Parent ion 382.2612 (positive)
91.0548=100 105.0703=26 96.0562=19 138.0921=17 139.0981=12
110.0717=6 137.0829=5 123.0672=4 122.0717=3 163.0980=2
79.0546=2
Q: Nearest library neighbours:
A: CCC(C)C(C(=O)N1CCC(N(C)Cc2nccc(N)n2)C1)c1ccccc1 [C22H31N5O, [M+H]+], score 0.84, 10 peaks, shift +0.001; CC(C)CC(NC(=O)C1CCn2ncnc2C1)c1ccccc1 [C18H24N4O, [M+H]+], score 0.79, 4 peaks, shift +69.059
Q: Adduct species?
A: [M+H]+
Q: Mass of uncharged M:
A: 381.2529
Q: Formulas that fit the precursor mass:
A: C22H31N5O (+2.8 ppm), C22H39NS2 (+4.0 ppm), C14H35N7O3S (+4.5 ppm), C21H35NO5 (+6.3 ppm); 24 CHNOPSFCl formulas within 10 ppm
Q: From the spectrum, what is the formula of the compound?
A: C22H31N5O
Q: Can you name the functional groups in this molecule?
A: amide, tertiary amine, benzene ring, pyrrolidine, pyrimidine
Q: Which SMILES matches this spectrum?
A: CC(C)C(Cc1ccccc1)C(=O)N1CCC(N(C)Cc2nccc(N)n2)C1
Q: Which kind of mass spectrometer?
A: Bruker timsTOF Pro 2
Q: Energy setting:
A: 60 eV
Q: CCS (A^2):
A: 187.4
